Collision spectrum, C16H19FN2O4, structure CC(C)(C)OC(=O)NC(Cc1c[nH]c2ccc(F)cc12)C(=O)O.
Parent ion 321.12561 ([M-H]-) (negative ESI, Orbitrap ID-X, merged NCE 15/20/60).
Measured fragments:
peaks = [(41.99806, 29, "CNO-"), (72.00857, 56, "C2H2NO2-"), (100.00356, 115, "C3H2NO3-"), (148.05617, 149, "C9H7FN-"), (160.05607, 423, "C10H7FN-"), (203.06218, 35, "C11H8FN2O-"), (204.04604, 169), (247.05231, 999, "C12H8FN2O3-")]
